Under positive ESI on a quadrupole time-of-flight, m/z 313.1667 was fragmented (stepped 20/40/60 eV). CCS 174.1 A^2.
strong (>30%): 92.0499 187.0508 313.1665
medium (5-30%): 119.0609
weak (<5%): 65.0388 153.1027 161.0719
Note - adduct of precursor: [M+H]+. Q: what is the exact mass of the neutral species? 312.1586. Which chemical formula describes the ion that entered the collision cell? C17H21N4O2+. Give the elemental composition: C17H20N4O2. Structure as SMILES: Cc1ccn2c(=O)c(C(=O)N3C4CCNCC3CC4)cnc2c1.
